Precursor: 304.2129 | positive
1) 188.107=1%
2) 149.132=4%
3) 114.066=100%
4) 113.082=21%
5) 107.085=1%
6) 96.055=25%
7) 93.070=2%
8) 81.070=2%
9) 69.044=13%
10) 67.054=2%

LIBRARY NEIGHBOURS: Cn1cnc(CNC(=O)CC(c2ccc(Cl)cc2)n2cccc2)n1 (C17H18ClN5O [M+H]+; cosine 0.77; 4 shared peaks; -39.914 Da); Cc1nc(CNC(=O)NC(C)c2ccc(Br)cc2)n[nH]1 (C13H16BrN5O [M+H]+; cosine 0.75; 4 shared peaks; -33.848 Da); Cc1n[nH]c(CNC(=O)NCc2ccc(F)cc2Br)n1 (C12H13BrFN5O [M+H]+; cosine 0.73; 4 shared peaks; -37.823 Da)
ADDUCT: [M+H]+
FORMULA: C16H25N5O
PRECURSOR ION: C16H26N5O+
FRAGMENTS: 149.132 C11H17+, 113.082 C4H9N4+, 96.055 C4H6N3+, 69.044 C3H5N2+
GROUPS: urea
NAME: 1-[(adamantan-2-yl)methyl]-3-[(1-methyl-1H-1,2,4-triazol-3-yl)methyl]urea
SMILES: Cn1cnc(CNC(=O)NCC2C3CC4CC(C3)CC2C4)n1
INSTRUMENT: Orbitrap ID-X
COLLISION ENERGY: NCE 60
